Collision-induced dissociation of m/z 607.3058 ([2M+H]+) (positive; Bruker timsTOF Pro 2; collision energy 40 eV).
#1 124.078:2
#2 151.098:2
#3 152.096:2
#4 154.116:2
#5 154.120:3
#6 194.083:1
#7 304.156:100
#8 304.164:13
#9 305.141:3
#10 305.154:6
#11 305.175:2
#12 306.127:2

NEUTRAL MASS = 303.1495
FORMULA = C15H18FN5O
FRAGMENTS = 304.156 C15H19FN5O+
NAME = 2-{3-ethyl-5H,6H,7H,8H-[1,2,4]triazolo[4,3-a]pyrazin-7-yl}-2-(4-fluorophenyl)acetamide
SMILES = CCc1nnc2n1CCN(C(C(N)=O)c1ccc(F)cc1)C2
